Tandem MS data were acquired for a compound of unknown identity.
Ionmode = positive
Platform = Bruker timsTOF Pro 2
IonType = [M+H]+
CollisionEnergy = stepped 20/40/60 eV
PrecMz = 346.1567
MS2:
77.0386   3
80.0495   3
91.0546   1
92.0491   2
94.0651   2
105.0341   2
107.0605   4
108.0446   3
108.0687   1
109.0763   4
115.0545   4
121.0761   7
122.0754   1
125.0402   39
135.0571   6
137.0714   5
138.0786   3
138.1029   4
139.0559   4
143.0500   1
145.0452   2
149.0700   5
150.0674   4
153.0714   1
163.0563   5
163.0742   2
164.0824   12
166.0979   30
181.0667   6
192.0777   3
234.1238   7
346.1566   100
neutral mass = 345.1489
fragments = 234.1238 C12H16N3O2+, 166.0979 C8H12N3O+, 164.0824 C8H10N3O+, 125.0402 C7H6FO+, 121.0761 C7H9N2+
formula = C18H20FN3O3
rdbe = 10
groups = amide, phenol, benzene ring, aryl fluoride
smiles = Cn1nc2c(cc1=O)CN(C(=O)CCCc1ccc(O)c(F)c1)CC2
name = 6-[4-(3-fluoro-4-hydroxyphenyl)butanoyl]-2-methyl-2H,3H,5H,6H,7H,8H-pyrido[4,3-c]pyridazin-3-one
